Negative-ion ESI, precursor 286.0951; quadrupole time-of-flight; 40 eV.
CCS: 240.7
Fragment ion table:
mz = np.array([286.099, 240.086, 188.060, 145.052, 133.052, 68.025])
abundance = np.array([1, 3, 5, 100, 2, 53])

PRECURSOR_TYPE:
[M-H]-
What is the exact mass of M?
287.1018
Possible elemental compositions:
C10H22FNO3S2 (-0.5 ppm), C13H13N5O3 (+1.9 ppm), C12H18ClN3O3 (-4.5 ppm), C8H22ClN5S2 (+6.5 ppm), C13H13F4N3 (-7.6 ppm); 29 CHNOPSFCl formulas within 10 ppm
Give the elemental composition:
C13H13N5O3
For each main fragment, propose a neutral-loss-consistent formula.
145.052 C7H5N4-; 68.025 C2H2N3-
Any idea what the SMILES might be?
O=C(NCC1(C(=O)O)CC1)c1ccc(-n2cncn2)nc1
